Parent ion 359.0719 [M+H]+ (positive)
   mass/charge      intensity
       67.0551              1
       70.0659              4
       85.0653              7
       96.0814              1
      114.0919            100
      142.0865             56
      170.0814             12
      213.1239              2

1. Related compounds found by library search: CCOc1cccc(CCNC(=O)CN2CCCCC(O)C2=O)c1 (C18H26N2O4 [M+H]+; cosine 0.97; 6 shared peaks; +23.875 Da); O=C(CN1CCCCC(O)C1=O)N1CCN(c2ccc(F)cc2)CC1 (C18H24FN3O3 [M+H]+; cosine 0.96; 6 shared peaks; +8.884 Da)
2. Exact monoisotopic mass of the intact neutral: 358.0641
3. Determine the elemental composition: C13H19BrN4O3
4. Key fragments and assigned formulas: 170.0814 C8H12NO3+, 142.0865 C7H12NO2+, 114.0919 C6H12NO+
5. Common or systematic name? N-[2-(4-bromo-1H-pyrazol-1-yl)ethyl]-2-(3-hydroxy-2-oxoazepan-1-yl)acetamide
6. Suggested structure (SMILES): O=C(CN1CCCCC(O)C1=O)NCCn1cc(Br)cn1
7. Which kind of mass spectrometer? Bruker timsTOF Pro 2
8. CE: 40 eV
9. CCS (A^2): 170.7
